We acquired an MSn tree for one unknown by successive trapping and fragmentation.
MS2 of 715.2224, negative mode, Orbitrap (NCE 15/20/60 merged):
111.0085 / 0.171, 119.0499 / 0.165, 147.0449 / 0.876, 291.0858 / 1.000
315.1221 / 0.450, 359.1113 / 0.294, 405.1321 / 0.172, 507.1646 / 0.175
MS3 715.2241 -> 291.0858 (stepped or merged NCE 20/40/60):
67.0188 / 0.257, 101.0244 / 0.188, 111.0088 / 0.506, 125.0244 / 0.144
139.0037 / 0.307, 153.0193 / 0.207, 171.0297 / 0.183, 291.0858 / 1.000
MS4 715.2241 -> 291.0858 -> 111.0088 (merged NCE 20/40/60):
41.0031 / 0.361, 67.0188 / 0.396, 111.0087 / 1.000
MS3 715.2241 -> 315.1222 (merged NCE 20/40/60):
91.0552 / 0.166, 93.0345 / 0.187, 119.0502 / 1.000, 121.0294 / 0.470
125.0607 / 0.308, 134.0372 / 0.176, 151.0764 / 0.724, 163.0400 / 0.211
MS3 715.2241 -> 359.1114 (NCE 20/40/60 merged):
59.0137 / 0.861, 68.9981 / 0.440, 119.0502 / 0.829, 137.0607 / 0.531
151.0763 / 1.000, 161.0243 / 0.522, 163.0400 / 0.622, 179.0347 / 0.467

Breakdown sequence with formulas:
C35H39O16- -(C20H24O10)-> C15H15O6- -(C10H12O3)-> C5H3O3-
C35H39O16- -(C17H20O11)-> C18H19O5-
C35H39O16- -(C16H20O9)-> C19H19O7-
Question: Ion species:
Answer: [M+HCOO]-
Question: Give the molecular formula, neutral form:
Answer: C34H38O14
Question: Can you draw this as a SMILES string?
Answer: COC(=O)C1=COC(OC2OC(CO)C(O)C(O)C2O)C(=CCOC(=O)C=Cc2ccccc2)C1CC(=O)OCCc1ccc(O)cc1
